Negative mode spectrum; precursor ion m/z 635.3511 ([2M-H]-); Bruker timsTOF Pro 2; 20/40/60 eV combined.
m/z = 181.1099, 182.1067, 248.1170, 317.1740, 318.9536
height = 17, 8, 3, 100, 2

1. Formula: C15H22N6O2
2. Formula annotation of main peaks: 317.1740 C15H21N6O2-, 181.1099 C8H13N4O-
3. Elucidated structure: Cc1n[nH]c(C)c1CC(=O)N(C)CC1OCCC1c1ncn[nH]1
